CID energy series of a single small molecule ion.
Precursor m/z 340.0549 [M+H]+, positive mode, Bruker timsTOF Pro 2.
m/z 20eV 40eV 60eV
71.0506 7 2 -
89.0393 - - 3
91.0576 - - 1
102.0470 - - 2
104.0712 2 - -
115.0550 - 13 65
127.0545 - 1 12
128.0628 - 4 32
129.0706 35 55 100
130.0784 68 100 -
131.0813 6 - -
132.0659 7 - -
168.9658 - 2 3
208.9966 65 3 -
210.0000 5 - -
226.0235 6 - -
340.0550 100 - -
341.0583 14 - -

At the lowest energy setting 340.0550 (C15H19BrNO3+) is the base peak; at the highest, 129.0706 (C10H9+) is.
Question: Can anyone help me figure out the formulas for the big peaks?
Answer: 208.9966 C10H10Br+, 130.0784 C10H10+, 129.0706 C10H9+, 128.0628 C10H8+, 127.0545 C10H7+, 115.0550 C9H7+
Question: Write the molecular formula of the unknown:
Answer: C15H18BrNO3
Question: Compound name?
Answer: 3-hydroxy-N-[(1r,3r)-3-(4-bromophenyl)cyclobutyl]oxolane-3-carboxamide
Question: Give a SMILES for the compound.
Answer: C1(NC(=O)C2(O)CCOC2)CC(c2ccc(Br)cc2)C1
